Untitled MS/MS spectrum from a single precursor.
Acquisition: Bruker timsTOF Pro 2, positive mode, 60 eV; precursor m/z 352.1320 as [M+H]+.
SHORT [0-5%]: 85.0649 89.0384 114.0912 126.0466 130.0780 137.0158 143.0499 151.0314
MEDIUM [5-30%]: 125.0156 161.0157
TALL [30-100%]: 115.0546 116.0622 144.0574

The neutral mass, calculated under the [M+H]+ assumption, is 352.1320 - 1.0073 = 351.1247 Da.
Elemental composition C18H22ClNO4 (+2.8 ppm, RDBE 8), picked from 74 formulas within 10 ppm.
Formulas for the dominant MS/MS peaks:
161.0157 C10H6Cl+, loss of C8H17NO4
126.0466 C10H6+, loss of C8H17ClNO4
125.0156 C7H6Cl+, loss of C11H17NO4; chlorobenzyl
116.0622 C9H8+, loss of C9H15ClNO4
115.0546 C9H7+, loss of C9H16ClNO4
This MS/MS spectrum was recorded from O=C(O)CCN(C(=O)C1CC1c1cccc(Cl)c1)C1CCOCC1, which has the formula C18H22ClNO4.
